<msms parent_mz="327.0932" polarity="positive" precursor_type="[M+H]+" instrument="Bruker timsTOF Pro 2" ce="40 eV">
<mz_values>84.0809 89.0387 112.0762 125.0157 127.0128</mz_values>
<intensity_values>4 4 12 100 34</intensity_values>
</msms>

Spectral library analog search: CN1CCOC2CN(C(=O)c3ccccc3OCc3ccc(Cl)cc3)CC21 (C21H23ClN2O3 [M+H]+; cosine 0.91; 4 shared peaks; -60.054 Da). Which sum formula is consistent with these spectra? C15H19ClN2O2S. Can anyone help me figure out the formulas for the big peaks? 125.0157 C7H6Cl+, 112.0762 C6H10NO+, 89.0387 C7H5+, 84.0809 C5H10N+. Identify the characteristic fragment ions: 125.0157 = chlorobenzyl; 84.0809 = tetrahydropyridinium (piperidine type). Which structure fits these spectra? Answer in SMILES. C1(C(N)=O)CCN(C(=O)CSCc2ccc(Cl)cc2)CC1. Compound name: 1-(2-{[(4-chlorophenyl)methyl]sulfanyl}acetyl)piperidine-4-carboxamide.
